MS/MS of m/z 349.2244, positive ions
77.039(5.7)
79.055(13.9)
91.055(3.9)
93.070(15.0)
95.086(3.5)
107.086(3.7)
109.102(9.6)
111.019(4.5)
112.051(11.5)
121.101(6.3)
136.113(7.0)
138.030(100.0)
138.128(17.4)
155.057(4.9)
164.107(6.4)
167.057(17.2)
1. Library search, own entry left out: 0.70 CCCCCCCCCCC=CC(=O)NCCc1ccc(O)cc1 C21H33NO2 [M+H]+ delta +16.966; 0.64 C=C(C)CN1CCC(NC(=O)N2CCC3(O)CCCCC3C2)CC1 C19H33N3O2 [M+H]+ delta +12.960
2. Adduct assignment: [M+H]+
3. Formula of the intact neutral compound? C18H28N4O3
4. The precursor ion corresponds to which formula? C18H29N4O3+
5. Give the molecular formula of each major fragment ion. 167.057 C6H7N4O2+; 138.128 C9H16N+; 138.030 C5H4N3O2+; 136.113 C9H14N+; 112.051 C4H6N3O+; 109.102 C8H13+; 93.070 C7H9+; 79.055 C6H7+
6. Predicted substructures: alcohol; urea; piperidine; pyrimidine
7. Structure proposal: CC(C)COc1cc(NC(=O)N2CCC(O)(C3CCC3)CC2)ncn1
8. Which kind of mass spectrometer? Bruker timsTOF Pro 2
9. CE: 40 eV
10. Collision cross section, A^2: 196.2
